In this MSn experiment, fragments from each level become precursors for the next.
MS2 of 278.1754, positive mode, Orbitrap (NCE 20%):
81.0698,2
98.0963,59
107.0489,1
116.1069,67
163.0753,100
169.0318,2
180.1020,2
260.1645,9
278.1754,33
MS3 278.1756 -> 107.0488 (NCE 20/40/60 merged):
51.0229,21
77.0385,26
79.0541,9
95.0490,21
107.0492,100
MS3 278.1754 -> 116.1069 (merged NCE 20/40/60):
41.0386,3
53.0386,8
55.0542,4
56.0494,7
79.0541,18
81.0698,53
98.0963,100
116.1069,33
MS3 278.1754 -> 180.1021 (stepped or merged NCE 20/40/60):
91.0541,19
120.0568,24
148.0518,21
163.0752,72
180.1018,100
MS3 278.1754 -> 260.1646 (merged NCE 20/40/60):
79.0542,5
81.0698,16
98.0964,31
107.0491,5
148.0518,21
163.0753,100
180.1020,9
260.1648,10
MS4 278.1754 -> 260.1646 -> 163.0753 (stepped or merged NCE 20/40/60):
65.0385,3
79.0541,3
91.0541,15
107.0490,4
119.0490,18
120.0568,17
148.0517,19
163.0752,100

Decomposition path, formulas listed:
C16H24NO3+ -(C9H17NO2)-> C7H7O+
C16H24NO3+ -(C10H10O2)-> C6H14NO+
C16H24NO3+ -(C6H10O)-> C10H14NO2+
C16H24NO3+ -(H2O)-> C16H22NO2+ -(C6H11N)-> C10H11O2+
ADDUCT	[M+H]+
FORMULA	C16H23NO3
SMILES	CC(C)c1ccc(C(=O)NC2CCCCC2O)c(O)c1
